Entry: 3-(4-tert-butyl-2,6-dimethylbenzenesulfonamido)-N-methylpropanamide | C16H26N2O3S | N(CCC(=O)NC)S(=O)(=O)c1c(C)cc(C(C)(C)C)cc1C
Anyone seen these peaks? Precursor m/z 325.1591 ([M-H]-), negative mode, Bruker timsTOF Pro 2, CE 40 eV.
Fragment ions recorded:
BIG PEAKS, above 30% of base peak: 240.1061 [C12H18NO2S-]
MID-SIZE PEAKS, 5-30%: 72.0450 [C3H6NO-], 161.1331 [C12H17-], 176.1439, 225.0959 [C12H17O2S-], 283.1481 [C14H23N2O2S-], 325.1586 [C16H25N2O3S-]
SMALL PEAKS, below 5%: 78.9729 [HNO2S-]
CCS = 185.8
